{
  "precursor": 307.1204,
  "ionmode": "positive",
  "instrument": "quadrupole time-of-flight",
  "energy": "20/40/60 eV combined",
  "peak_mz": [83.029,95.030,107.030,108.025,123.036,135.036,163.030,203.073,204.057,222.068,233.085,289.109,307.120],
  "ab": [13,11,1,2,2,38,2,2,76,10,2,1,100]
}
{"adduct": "[M+H]+", "formula": "C14H15FN4O3", "smiles": "C(O)C1(O)CN(C(=O)c2nc(C)n(-c3ccc(F)cc3)n2)C1"}
